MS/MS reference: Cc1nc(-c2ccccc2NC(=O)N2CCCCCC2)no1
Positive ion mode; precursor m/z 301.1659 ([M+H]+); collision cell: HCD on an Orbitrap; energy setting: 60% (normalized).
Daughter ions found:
55.0540[100.0] "C4H7+"
70.0649[2.9] "C4H8N+"
81.0696[2.8] "C6H9+"
83.0852[12.0] "C6H11+"
98.0961[11.8] "C6H12N+"
100.1118[2.3] "C6H14N+"
126.0910[4.8] "C7H12NO+"
132.0554[2.1] "C7H6N3+"
